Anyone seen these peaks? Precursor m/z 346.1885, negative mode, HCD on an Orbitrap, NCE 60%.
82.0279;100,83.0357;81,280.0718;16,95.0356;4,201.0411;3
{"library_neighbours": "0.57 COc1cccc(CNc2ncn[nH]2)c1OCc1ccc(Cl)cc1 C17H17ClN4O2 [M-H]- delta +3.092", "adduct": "[M-H]-", "formula": "C17H25N5O3", "smiles": "n1cnc(NCc2ccc(OCC(=O)NC(C)(C)C)c(OCC)c2)[nH]1"}
